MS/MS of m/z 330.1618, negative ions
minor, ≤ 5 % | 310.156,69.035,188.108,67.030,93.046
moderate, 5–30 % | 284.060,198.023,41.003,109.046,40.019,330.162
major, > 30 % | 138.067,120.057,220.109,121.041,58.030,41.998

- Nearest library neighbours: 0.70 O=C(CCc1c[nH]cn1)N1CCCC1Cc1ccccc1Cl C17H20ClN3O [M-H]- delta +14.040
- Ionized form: [M-H]-
- Elemental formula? C18H22FN3O2
- Fragment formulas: 220.109 C11H14N3O2-, 138.067 C6H8N3O-, 121.041 C6H5N2O-, 120.057 C6H6N3-, 58.030 C2H4NO-
- Structure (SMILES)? O=C(CCc1cnc[nH]1)N1CCC(O)(Cc2ccccc2F)CC1
- Instrument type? Orbitrap ID-X, MSn scans merged into one pseudo-MS2
- CE: merged NCE 15/20/40/60
